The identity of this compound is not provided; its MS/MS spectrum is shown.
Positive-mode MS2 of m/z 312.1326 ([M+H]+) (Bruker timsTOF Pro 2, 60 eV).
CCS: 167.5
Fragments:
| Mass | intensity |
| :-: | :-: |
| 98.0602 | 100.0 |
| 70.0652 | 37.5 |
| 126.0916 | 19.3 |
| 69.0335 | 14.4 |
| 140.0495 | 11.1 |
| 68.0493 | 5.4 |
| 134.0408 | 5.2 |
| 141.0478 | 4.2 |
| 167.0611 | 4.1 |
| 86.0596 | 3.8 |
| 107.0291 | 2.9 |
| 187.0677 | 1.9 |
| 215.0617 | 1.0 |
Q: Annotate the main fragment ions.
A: 140.0495 C10H6N+; 126.0916 C7H12NO+; 98.0602 C5H8NO+; 86.0596 C4H8NO+; 70.0652 C4H8N+; 69.0335 C4H5O+; 68.0493 C4H6N+
Q: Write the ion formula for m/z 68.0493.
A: C4H6N+
Q: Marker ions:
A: 70.0652 = pyrrolinium (proline/pyrrolidine immonium)
Q: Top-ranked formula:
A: C15H16F3N3O
Q: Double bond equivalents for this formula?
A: 8
Q: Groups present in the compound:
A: lactam, aniline nitrogen, nitrile, benzene ring, trifluoromethyl
Q: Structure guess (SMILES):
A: N#Cc1ccc(C(F)(F)F)c(NCCCN2CCCC2=O)c1
